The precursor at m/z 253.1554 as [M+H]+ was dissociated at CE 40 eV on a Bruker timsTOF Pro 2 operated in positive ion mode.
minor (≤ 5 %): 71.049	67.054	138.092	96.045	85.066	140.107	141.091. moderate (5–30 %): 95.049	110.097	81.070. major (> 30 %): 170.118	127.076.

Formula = C13H20N2O3
Smiles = COC(=O)C1CCN(Cc2ncc(C)o2)CC1C
